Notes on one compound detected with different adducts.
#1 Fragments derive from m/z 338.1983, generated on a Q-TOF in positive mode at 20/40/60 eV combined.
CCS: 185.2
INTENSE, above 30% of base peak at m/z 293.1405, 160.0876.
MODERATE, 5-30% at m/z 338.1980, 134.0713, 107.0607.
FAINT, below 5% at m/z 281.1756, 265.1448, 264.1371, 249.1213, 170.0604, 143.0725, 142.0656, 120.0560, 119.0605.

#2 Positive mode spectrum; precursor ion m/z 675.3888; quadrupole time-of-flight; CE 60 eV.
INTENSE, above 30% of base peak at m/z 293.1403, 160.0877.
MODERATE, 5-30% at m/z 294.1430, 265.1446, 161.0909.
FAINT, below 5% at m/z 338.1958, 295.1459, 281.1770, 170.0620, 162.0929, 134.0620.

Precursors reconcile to 337.1910 from 338.1983 as [M+H]+, 337.1908 from 675.3888 as [2M+H]+.
{"formula": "C19H23N5O", "fragments": "from the [M+H]+ precursor, 293.1405 C17H17N4O+, 265.1448 C16H17N4+, 160.0876 C9H10N3+, 134.0713 C7H8N3+", "smiles": "Cc1cc(C)n2cc(CNc3ccc(C(=O)N(C)C)c(C)c3)nc2n1"}
